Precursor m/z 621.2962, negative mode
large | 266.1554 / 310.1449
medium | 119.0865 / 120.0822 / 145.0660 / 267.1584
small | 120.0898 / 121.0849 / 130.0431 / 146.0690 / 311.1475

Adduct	[2M-H]-
Formula	C19H21NO3
Groups	carboxylic acid; amide; benzene ring
Smiles	CCc1ccccc1CC(=O)Nc1cccc(C(C)C(=O)O)c1
Instrument	Bruker timsTOF Pro 2
Collision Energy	20/40/60 eV combined
Ccs	245.7
